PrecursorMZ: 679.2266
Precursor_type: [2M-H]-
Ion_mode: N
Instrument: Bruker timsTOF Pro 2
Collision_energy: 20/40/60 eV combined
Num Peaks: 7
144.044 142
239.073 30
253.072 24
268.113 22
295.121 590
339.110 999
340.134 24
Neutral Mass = 340.1172
Formula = C17H16N4O4
Fragments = 339.110 C17H15N4O4-; 295.121 C16H15N4O2-; 144.044 C9H6NO-
Smiles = CC(C)(C(=O)O)n1cc(NC(=O)c2cc(O)nc3ccccc23)cn1
